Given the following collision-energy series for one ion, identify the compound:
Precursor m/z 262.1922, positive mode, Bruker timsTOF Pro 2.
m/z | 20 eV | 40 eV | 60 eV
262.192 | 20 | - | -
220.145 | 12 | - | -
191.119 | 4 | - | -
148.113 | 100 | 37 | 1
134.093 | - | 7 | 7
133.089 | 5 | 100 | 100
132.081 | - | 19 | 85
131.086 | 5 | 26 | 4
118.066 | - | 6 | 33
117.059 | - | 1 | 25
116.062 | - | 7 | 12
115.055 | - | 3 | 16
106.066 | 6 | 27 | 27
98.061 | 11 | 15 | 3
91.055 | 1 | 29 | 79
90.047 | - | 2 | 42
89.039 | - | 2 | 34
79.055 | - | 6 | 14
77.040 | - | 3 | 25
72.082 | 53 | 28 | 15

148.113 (C10H14N+) is most intense at low collision energy but is overtaken by 133.089 (C9H11N+) at high collision energy.
{"adduct": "[M+H]+", "fragments": "220.145 C12H18N3O+, 148.113 C10H14N+, 133.089 C9H11N+, 132.081 C9H10N+, 131.086 C10H11+, 118.066 C8H8N+, 117.059 C8H7N+, 116.062 C9H8+", "formula": "C15H23N3O", "smiles": "CC(C)Nc1cccc(CNC(=O)N2CCCC2)c1"}
